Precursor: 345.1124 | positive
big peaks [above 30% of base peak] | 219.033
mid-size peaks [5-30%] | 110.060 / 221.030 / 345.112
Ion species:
[M+H]+
Determine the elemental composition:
C17H17ClN4O2
Detected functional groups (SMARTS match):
amide; benzene ring; pyrazole; aryl chloride
Resolved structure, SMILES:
Cc1nn(-c2ccc(Cl)cc2)cc1C(=O)NCc1nc(C)c(C)o1
Proper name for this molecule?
1-(4-chlorophenyl)-N-[(4,5-dimethyl-1,3-oxazol-2-yl)methyl]-3-methyl-1H-pyrazole-4-carboxamide
Which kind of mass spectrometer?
Bruker timsTOF Pro 2
CE:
20 eV
Collision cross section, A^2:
190.3
